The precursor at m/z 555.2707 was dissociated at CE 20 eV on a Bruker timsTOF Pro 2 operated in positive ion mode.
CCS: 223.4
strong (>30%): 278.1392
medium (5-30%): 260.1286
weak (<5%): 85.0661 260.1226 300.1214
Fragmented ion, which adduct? [2M+H]+
What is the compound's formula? C15H19NO4
What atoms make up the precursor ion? C30H39N2O8+
Notes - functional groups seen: carboxylic acid, amide, benzene ring
Identify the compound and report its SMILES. CC1CCC(C(=O)NCCc2ccc(C(=O)O)cc2)O1
Common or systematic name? 4-{2-[(5-methyloxolan-2-yl)formamido]ethyl}benzoic acid
